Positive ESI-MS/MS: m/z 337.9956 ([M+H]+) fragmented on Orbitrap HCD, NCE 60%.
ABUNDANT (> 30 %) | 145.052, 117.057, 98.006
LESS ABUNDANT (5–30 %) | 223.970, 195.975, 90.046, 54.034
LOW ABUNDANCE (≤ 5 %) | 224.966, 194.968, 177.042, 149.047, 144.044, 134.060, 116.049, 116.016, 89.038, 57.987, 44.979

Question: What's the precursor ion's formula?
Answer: C13H13BrN3OS+
Question: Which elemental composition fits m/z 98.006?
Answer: C4H4NS+
Question: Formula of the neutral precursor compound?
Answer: C13H12BrN3OS
Question: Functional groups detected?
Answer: amide; pyridine; thiazole; aryl bromide
Question: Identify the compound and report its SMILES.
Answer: O=C(NCc1nccs1)c1cc(Br)cnc1C1CC1
